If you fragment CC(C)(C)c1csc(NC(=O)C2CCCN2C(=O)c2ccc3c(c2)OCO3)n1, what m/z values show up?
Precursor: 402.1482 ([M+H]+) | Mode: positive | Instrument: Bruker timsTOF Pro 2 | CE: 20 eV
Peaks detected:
149.024 11 C8H5O3+
218.082 37 C12H12NO3+
246.077 100 C13H12NO4+
402.149 27 C20H24N3O4S+
CCS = 201.3
